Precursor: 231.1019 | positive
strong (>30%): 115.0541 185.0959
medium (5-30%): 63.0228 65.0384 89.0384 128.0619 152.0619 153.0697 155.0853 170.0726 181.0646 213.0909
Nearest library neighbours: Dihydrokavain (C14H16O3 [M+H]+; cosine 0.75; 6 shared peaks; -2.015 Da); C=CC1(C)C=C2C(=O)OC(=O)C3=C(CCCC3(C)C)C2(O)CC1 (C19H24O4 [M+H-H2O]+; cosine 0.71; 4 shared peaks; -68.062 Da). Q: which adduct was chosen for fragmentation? [M+H]+. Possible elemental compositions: C14H14O3 (+1.4 ppm), C7H14N6OS (-1.5 ppm), C9H17F3OS (-2.6 ppm); 7 CHNOPSFCl formulas within 5 ppm. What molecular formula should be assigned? C14H14O3. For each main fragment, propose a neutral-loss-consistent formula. 185.0959 C13H13O+, 155.0853 C12H11+, 153.0697 C12H9+, 152.0619 C12H8+, 115.0541 C9H7+. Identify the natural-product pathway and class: Shikimates and Phenylpropanoids / Styrylpyrones / Kavalactones and derivatives. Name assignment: Kawain. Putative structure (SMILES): c1(C=CC2CC(OC)=CC(=O)O2)ccccc1. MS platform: Orbitrap ID-X, MSn scans merged into one pseudo-MS2. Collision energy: stepped or merged NCE 15/20/40/60.
